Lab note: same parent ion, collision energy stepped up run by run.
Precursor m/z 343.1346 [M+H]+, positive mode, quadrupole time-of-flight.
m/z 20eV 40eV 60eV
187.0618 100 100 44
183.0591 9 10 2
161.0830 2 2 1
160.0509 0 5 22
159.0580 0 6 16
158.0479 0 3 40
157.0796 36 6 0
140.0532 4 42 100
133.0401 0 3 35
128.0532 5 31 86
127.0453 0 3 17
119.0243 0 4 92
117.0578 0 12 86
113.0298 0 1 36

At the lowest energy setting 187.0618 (C9H7N4O+) is the base peak; at the highest, 140.0532 (C7H10NS+) is.
Empirical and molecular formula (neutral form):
C16H18N6OS
Any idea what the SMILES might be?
Cc1csc(C(C)CNC(=O)Nc2ccc(-n3cccn3)nc2)n1
